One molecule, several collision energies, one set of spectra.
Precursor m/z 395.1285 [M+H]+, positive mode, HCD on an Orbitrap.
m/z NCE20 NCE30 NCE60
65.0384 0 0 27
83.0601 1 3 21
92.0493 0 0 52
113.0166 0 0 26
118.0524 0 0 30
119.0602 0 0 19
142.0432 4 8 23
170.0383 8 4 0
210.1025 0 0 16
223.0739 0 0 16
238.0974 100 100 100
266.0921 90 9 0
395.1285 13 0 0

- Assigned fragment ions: 266.0921 C15H12N3O2+; 238.0974 C14H12N3O+; 210.1025 C13H12N3+; 142.0432 C5H8N3S+; 113.0166 C4H5N2S+
- Identify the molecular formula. C19H18N6O2S
- Please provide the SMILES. CCc1nnc(NC(=O)COc2ccc(C)cc2-n2nc3ccccc3n2)s1
